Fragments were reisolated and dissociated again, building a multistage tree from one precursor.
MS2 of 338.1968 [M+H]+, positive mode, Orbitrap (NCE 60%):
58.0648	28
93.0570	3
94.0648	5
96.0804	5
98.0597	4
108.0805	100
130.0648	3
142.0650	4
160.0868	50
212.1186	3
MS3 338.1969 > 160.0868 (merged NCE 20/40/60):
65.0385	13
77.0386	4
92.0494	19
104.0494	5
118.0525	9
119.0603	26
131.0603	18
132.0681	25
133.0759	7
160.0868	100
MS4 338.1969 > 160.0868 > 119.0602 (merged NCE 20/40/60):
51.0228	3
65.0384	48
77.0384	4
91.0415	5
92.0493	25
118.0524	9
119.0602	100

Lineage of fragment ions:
C19H24N5O+ -(C10H14N2O)-> C9H10N3+ -(C2H3N)-> C7H7N2+
1. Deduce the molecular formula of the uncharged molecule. C19H23N5O
2. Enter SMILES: c1c(CN2CC3CN(c4nc5ccccc5n4C)CC3C2)noc1C
3. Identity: 1-methyl-2-{5-[(5-methyl-1,2-oxazol-3-yl)methyl]-octahydropyrrolo[3,4-c]pyrrol-2-yl}-1H-1,3-benzodiazole
